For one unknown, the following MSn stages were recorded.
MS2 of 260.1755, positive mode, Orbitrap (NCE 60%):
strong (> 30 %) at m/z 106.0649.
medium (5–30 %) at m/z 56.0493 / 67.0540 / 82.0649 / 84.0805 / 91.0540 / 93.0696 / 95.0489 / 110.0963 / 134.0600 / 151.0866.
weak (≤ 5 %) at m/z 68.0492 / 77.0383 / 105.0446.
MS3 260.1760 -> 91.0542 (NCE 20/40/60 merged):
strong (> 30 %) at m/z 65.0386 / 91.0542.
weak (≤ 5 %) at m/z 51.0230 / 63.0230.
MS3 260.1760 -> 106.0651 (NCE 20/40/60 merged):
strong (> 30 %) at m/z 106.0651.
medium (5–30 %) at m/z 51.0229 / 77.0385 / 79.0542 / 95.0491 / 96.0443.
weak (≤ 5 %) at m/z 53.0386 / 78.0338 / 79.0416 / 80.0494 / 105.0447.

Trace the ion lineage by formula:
C15H22N3O+ -(C8H15N3O)-> C7H7+
C15H22N3O+ -(C8H14N2O)-> C7H8N+
- Ionized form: [M+H]+
- From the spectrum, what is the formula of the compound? C15H21N3O
- Annotation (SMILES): O=C(CCc1ccncc1)NC1CC2CCC(C1)N2
